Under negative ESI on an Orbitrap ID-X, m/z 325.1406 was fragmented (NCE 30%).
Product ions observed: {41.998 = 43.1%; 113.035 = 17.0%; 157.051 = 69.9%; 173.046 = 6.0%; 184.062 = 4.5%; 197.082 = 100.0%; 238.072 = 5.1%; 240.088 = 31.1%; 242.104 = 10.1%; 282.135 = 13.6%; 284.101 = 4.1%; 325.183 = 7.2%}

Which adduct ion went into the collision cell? [M-H]-
Monoisotopic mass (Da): 326.1491
Elemental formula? C16H18N6O2
What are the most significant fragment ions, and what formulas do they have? 242.104 C12H12N5O-, 240.088 C12H10N5O-, 238.072 C12H8N5O-, 197.082 C11H9N4-, 184.062 C9H6N5-, 173.046 C8H5N4O-, 157.051 C8H5N4-, 41.998 CNO-
What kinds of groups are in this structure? amide; pyridine
Best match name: 2-[7-(3-CYCLOPROPYL-1,2,4-OXADIAZOL-5-YL)-[1,2,4]TRIAZOLO[4,3-A]PYRIDIN-3-YL]-N-(PROPAN-2-YL)ACETAMIDE
Proposed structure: c1(-c2ccn3c(CC(=O)NC(C)C)nnc3c2)nc(C2CC2)no1
